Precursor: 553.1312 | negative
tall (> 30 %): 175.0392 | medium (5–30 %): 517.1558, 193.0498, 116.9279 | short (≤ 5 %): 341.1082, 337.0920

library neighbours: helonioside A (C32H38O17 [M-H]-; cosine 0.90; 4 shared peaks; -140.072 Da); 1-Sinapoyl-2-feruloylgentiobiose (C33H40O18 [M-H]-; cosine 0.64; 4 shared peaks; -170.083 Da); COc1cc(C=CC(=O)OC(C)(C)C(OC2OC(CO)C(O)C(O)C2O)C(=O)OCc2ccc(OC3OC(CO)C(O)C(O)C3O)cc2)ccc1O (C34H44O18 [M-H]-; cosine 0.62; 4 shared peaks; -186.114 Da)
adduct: [M+Cl]-
formula: C22H30O14
fragments: 517.1558 C22H29O14-; 341.1082 C12H21O11-; 337.0920 C16H17O8-; 193.0498 C10H9O4-; 175.0392 C10H7O3-
class: Hydroxycinnamic acids and derivatives
name: Sibiricose A5
smiles: COc1cc(C=CC(=O)OC2C(O)C(CO)OC2(CO)OC2OC(CO)C(O)C(O)C2O)ccc1O
reported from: Polygala tenuifolia, Polygala sibirica, Polygala arillata
instrument: Orbitrap ID-X
collision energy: 30% (normalized)
